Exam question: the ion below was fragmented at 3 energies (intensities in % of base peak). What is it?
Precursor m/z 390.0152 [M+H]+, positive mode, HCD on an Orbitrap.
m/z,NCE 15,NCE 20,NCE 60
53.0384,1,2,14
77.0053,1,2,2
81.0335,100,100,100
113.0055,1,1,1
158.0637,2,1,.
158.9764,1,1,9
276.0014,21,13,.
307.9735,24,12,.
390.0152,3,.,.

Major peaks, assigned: 307.9735 C11H12Cl2NOS2+, 276.0014 C11H12Cl2NOS+, 81.0335 C5H5O+, 53.0384 C4H5+. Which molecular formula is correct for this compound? C16H17Cl2NO2S2. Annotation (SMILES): O=C(CSCc1c(Cl)cccc1Cl)NCCSCc1ccco1.
